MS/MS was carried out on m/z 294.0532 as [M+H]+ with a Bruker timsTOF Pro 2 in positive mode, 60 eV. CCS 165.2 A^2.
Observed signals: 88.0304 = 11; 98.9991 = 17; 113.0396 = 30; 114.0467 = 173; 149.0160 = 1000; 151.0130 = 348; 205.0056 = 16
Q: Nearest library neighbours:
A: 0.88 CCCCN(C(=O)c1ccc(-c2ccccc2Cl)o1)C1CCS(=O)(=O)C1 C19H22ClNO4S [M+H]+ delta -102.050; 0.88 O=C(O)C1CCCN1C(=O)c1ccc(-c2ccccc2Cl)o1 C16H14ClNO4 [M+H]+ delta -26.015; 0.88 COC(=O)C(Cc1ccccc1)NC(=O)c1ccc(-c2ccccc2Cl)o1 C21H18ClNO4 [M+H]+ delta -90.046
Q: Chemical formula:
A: C14H12ClNO4
Q: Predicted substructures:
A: carboxylic acid; amide; benzene ring; furan; aryl chloride
Q: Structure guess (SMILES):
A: O=C(O)CCNC(=O)c1ccc(-c2ccccc2Cl)o1
